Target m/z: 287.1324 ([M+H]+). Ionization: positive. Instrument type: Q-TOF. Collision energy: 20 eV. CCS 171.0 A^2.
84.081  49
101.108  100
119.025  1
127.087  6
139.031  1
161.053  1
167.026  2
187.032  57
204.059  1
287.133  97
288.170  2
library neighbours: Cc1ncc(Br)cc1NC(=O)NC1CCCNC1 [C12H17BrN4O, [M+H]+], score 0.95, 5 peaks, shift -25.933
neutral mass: 286.1241
formula: C12H16F2N4O2
precursor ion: C12H17F2N4O2+
fragments: 187.032 C7H5F2N2O2+, 127.087 C6H11N2O+, 101.108 C5H13N2+, 84.081 C5H10N+
smiles: O=C(Nc1ccc(OC(F)F)nc1)NC1CCNCC1
name: 3-[6-(difluoromethoxy)pyridin-3-yl]-1-(piperidin-4-yl)urea
